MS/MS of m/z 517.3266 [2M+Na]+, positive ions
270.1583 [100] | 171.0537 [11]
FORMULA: C14H21N3O
FRAGMENTS: 270.1583 C14H21N3NaO+, 171.0537 C8H8N2NaO+
SMILES: Cc1cccc(CNC(=O)N2C(C)CCC2C)n1
INSTRUMENT: Bruker timsTOF Pro 2
COLLISION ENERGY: 40 eV
CCS: 226.4
